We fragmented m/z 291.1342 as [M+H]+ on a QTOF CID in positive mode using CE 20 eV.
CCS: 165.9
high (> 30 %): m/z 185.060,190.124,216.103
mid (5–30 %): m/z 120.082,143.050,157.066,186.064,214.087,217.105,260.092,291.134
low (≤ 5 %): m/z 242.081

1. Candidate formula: C15H18N2O4
2. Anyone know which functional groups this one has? carboxylic acid; amide; lactam; benzene ring
3. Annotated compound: 2-[(1-methyl-6-oxo-2-phenylpiperidin-3-yl)formamido]acetic acid
4. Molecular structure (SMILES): CN1C(=O)CCC(C(=O)NCC(=O)O)C1c1ccccc1
